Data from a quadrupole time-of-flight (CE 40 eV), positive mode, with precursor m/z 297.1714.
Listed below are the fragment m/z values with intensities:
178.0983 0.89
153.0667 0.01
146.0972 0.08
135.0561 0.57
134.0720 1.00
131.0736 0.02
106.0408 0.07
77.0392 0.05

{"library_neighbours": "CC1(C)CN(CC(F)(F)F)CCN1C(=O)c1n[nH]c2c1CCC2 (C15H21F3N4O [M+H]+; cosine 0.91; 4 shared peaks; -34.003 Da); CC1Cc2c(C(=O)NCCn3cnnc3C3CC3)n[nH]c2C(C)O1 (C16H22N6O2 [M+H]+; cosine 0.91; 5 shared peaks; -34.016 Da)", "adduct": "[M+H]+", "candidate_formulas": "C9H22ClFN8 (+0.4 ppm), C14H29FOS2 (-0.9 ppm), C17H20N4O (+1.4 ppm), C11H22F2N4O3 (-6.3 ppm), C10H17FN10 (+6.6 ppm); 20 CHNOPSFCl formulas within 10 ppm", "formula": "C17H20N4O", "diagnostic_ions": "77.0392 = phenyl", "smiles": "c1ccc2c(c1)N(CCNC(=O)c1cc(C3CC3)[nH]n1)CC2"}
